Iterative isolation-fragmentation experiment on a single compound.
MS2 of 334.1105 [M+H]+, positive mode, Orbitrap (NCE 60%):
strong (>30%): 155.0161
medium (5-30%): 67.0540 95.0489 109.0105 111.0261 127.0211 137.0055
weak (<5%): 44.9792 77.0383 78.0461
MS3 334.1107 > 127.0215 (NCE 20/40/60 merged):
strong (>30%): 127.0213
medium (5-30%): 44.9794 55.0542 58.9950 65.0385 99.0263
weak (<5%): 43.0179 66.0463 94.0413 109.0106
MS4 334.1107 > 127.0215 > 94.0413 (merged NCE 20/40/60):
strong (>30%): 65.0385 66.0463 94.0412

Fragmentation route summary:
C17H20NO4S+ -(C11H13NO3)-> C6H7OS+ -(HS)-> C6H6O+
Question: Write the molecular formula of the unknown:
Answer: C17H19NO4S
Question: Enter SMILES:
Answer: C(c1cc(C(=O)O)sc1C)N(C)CC1COc2ccccc2O1
